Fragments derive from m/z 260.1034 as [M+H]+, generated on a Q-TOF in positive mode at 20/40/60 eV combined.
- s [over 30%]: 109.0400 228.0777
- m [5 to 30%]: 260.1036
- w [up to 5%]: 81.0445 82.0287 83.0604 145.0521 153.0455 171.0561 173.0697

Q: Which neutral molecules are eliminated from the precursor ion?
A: CH4O (methanol) to 228.0777
Q: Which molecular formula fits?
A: C13H13N3O3
Q: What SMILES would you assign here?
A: COC(=O)c1cccc(NC(=O)c2cnn(C)c2)c1
Q: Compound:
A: methyl 3-(1-methyl-1H-pyrazole-4-amido)benzoate
